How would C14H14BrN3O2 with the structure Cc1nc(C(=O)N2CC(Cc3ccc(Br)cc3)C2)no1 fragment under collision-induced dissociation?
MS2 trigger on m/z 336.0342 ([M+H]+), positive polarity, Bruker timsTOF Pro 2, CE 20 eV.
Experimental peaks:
strong (>30%): 130.078 206.981 208.997
medium (5-30%): 129.071 336.035
weak (<5%): 168.966
